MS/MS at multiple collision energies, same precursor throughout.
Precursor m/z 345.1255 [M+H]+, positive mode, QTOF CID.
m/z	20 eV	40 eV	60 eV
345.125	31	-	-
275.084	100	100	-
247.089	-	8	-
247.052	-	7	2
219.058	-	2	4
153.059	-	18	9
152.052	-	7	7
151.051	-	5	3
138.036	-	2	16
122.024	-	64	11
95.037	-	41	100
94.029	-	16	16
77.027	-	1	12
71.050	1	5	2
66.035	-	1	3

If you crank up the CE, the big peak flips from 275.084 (C14H12FN2O3+) to 95.037 (C5H5NO+).
1. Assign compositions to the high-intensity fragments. 275.084 C14H12FN2O3+; 153.059 C8H8FNO+; 138.036 C7H5FNO+; 95.037 C5H5NO+
2. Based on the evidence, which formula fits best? C18H17FN2O4
3. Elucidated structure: O=C(c1ccnc(OC2CCOC2)c1)N1CCOc2ccc(F)cc21
